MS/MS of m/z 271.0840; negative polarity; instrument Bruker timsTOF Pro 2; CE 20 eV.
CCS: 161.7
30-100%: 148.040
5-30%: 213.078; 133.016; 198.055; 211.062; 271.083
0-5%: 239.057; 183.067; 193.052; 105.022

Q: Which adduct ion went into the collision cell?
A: [M-H]-
Q: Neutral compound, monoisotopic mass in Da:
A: 272.0909
Q: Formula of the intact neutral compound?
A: C13H12N4O3
Q: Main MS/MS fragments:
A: 213.078 C11H9N4O-; 211.062 C11H7N4O-; 148.040 C8H6NO2-
Q: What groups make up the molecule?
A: amide, methoxy, nitrile, benzene ring, pyrazole
Q: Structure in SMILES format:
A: c1(NC(=O)COc2ccc(C#N)cc2OC)cc[nH]n1
